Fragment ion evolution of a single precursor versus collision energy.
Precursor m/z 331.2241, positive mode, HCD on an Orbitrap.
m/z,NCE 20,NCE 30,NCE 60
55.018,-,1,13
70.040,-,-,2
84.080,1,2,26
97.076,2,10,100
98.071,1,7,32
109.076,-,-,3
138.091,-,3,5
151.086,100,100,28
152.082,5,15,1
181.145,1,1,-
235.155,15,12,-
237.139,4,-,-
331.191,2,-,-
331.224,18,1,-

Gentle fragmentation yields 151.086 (C8H11N2O+) as the main ion, while stronger fragmentation makes 97.076 (C5H9N2+) the main ion.
Adduct	[M+H]+
Formula	C17H26N6O
Smiles	C1CCCC(c2nncn2CC)N1C(=O)CCn1nc(C)cc1C
Name	3-(3,5-DIMETHYL-1H-PYRAZOL-1-YL)-1-[2-(4-ETHYL-4H-1,2,4-TRIAZOL-3-YL)PIPERIDIN-1-YL]PROPAN-1-ONE
